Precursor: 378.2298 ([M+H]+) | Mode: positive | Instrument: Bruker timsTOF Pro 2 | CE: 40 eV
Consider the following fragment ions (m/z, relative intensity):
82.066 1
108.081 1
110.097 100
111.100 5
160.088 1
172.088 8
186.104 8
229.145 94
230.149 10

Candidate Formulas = C19H36FNOS2 (+0.8 ppm), C22H27N5O (+2.6 ppm), C14H28F5N5O (+3.0 ppm); 31 CHNOPSFCl formulas within 10 ppm
Formula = C22H27N5O
Rdbe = 12
Groups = amide, tertiary amine, benzene ring, pyridine, piperidine
Smiles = Cc1ccc(NC(=O)C(C)N2CCC(c3nnc4ccccn34)CC2)c(C)c1
